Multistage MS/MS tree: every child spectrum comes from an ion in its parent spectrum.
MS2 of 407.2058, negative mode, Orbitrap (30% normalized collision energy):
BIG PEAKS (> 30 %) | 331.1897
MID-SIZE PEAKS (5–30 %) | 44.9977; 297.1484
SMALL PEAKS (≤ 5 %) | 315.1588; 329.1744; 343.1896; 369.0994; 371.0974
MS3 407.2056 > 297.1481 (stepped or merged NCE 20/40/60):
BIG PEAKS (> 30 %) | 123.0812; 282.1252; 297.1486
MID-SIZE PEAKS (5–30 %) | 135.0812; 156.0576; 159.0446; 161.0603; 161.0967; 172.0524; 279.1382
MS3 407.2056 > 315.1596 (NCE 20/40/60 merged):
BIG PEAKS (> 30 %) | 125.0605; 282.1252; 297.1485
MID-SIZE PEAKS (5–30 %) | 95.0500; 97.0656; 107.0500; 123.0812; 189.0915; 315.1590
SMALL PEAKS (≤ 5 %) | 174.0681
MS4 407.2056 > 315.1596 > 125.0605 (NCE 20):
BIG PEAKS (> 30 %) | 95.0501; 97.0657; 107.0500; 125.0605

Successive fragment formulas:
C22H31O7- -(C3H10O4)-> C19H21O3-
C22H31O7- -(C3H8O3)-> C19H23O4- -(C12H14O2)-> C7H9O2-
ADDUCT: [M+HCOO]-
FORMULA: C21H30O5
NP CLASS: Terpenoids; Steroids
SMILES: C1(=O)C=C2CCC3C(C(O)CC4(C)C3CCC4(O)C(=O)CO)C2(C)CC1
NAME: hydrocortisone
REPORTED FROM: Homo sapiens
